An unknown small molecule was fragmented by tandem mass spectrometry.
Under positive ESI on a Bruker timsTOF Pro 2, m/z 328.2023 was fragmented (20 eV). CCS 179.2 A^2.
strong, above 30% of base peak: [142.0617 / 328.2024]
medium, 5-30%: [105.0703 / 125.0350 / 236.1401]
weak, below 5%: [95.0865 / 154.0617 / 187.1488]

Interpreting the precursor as [M+H]+ gives M = 328.2023 - 1.0073, i.e. 327.1950 Da.
Considering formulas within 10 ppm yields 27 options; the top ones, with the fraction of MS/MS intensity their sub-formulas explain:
C19H25N3O2 +1.1 ppm, 97%
C16H26FN3O3 -2.4 ppm, 97%
C14H26ClN7 +3.7 ppm, 15%
C16H29N3O2S -9.2 ppm, 97%
C15H21N9 +9.3 ppm, 15%
Coverage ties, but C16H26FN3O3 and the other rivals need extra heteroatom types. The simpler C19H25N3O2 is right (+1.1 ppm; RDBE 9).
What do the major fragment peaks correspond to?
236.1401 C12H18N3O2+, loss of C7H8
142.0617 C5H8N3O2+, loss of C14H18
125.0350 C5H5N2O2+, loss of C14H21N
105.0703 C8H9+, loss of C11H17N3O2
95.0865 C7H11+, loss of C12H15N3O2
Final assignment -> 2-(5-methyl-1,3,4-oxadiazol-2-yl)-N-{[1-(2-methylphenyl)cyclohexyl]methyl}acetamide, C19H25N3O2, Cc1nnc(CC(=O)NCC2(c3ccccc3C)CCCCC2)o1
